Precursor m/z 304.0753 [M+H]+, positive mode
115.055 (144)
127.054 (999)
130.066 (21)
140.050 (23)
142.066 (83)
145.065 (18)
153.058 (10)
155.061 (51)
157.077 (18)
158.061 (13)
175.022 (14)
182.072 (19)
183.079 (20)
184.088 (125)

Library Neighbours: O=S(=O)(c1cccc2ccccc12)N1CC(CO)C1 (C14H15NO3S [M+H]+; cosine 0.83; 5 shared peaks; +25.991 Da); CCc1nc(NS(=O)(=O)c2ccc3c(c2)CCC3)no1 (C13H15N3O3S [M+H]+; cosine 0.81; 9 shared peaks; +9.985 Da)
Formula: C14H13N3O3S
Fragments: 127.054 C10H7+
Smiles: O=S(=O)(Nc1noc(CC)n1)c1ccc2ccccc2c1
Name: N-(5-ethyl-1,2,4-oxadiazol-3-yl)naphthalene-2-sulfonamide
Instrument: Bruker timsTOF Pro 2
Collision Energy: 40 eV
Ccs: 169.5
